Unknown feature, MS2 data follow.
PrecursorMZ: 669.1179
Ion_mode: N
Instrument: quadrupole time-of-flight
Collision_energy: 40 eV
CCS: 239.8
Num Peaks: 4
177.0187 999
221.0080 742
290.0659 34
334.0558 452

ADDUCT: [2M-H]-
FORMULA: C16H14FNO4S
GROUPS: carboxylic acid, amide, benzene ring, morpholine, thiophene, aryl fluoride
SMILES: O=C(O)C1COCCN1C(=O)c1ccc(-c2ccc(F)cc2)s1
NAME: 4-[5-(4-fluorophenyl)thiophene-2-carbonyl]morpholine-3-carboxylic acid
